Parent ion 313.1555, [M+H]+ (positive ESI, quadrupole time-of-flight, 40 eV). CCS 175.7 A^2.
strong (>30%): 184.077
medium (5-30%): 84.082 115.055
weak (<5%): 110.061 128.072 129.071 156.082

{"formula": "C18H20N2O3", "smiles": "Cn1c(C(=O)N2CCC(C)(C(=O)O)C2)ccc1-c1ccccc1"}
